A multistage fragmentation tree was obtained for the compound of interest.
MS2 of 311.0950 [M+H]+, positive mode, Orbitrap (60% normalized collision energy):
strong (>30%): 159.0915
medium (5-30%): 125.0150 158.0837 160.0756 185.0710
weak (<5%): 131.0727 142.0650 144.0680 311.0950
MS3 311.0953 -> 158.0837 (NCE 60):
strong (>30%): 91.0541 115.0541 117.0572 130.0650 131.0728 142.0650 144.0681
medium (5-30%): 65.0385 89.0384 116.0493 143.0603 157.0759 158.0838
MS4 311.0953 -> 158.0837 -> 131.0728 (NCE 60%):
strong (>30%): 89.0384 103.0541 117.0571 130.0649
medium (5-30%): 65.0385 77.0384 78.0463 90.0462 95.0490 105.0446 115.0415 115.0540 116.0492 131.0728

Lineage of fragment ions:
C18H16ClN2O+ -(C8H6ClO)-> C10H10N2+ -(CHN)-> C9H9N+
1. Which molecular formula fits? C18H15ClN2O
2. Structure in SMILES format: c1(NC(=O)Cc2ccc(Cl)cc2)cccc2nc(C)ccc12
